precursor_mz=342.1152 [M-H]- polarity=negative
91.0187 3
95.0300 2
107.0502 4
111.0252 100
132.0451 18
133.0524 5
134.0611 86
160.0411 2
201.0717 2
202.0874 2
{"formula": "C19H18FNO4", "groups": "carboxylic acid, amide, benzene ring, aryl fluoride", "smiles": "Cc1cc(CNC(=O)C2(C(=O)O)CC2)ccc1Oc1ccc(F)cc1", "instrument": "Bruker timsTOF Pro 2", "collision_energy": "60 eV", "ccs": "192.8"}
